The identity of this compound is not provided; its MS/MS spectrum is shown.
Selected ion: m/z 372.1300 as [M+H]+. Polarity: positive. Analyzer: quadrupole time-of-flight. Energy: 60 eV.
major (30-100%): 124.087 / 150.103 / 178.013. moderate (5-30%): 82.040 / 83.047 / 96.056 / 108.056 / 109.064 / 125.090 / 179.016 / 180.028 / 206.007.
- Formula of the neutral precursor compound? C18H18FN5OS
- Does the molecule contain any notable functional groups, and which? amide, benzene ring, thiazole, aryl fluoride
- SMILES: CC(NC(=O)c1cnc(-c2ccccc2F)s1)c1nnc2n1CCCC2
